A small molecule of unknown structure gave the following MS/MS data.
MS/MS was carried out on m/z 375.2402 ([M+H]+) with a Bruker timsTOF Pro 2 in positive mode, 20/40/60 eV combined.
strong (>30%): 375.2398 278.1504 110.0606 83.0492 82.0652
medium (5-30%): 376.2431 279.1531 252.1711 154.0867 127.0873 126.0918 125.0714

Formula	C20H30N4O3
Name	N-[(1R,5S)-bicyclo[3.1.0]hexan-6-yl]-4-{[3-(oxan-4-yl)-1,2,4-oxadiazol-5-yl]methyl}piperidine-1-carboxamide
Smiles	O=C(NC1C2CCCC21)N1CCC(Cc2nc(C3CCOCC3)no2)CC1
